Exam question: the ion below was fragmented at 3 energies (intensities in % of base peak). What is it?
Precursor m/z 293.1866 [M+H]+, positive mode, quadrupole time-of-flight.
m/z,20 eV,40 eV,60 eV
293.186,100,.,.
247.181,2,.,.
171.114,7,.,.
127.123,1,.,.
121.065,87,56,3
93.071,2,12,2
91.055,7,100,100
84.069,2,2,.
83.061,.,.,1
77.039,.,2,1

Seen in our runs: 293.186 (C16H25N2O3+) tops the low-energy scan, 91.055 (C7H7+) tops the high-energy scan.
FRAGMENTS	121.065 C8H9O+, 93.071 C7H9+, 91.055 C7H7+
FORMULA	C16H24N2O3
SMILES	C1CN(Cc2ccccc2OC)CCN1C(CC)C(=O)O
